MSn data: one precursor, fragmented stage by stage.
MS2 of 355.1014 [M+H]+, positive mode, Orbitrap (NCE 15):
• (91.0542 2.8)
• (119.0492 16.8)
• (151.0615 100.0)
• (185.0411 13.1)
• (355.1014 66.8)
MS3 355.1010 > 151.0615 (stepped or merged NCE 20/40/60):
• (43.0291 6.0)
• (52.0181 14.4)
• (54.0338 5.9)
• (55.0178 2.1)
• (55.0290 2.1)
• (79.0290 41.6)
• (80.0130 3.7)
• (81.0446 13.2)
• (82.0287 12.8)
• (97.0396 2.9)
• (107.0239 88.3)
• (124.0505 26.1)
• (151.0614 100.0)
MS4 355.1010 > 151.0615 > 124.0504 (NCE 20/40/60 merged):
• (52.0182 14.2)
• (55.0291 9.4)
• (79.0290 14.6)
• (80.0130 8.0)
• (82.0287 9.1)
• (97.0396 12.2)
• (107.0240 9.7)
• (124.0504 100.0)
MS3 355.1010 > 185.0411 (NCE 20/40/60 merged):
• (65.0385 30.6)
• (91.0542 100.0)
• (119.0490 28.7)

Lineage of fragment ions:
C15H14F3N4O3+ -(C9H7F3O2)-> C6H7N4O+ -(CHN)-> C5H6N3O+
C15H14F3N4O3+ -(C6H7FN4O)-> C9H7F2O2+
- Which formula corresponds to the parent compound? C15H13F3N4O3
- Canonical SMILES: Cc1noc2ncnc(NC(CO)c3ccccc3OC(F)(F)F)c12
- Name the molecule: 2-({3-methyl-[1,2]oxazolo[5,4-d]pyrimidin-4-yl}amino)-2-[2-(trifluoromethoxy)phenyl]ethan-1-ol
